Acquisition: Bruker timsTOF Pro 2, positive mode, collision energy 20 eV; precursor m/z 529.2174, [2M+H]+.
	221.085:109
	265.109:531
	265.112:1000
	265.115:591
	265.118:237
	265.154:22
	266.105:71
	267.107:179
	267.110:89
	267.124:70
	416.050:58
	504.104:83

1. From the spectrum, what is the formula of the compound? C12H16N4OS
2. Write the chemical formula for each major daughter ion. 265.112 C12H17N4OS+, 221.085 C10H13N4S+
3. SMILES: n1nc(Cn2c3c(sc2=O)CCCC3)n(C)c1C
